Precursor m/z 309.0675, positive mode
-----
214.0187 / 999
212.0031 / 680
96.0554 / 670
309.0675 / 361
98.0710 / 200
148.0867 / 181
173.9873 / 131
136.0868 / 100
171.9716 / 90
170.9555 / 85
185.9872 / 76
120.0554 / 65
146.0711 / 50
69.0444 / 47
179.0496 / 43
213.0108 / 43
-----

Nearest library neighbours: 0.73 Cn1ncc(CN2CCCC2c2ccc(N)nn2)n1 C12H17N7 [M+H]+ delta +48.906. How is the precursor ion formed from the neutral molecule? [M+H]+. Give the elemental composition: C14H14Cl2N4. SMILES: Clc1ccc(N2CCC(Nc3cnccn3)C2)cc1Cl. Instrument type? Orbitrap ID-X. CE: 30% (normalized).
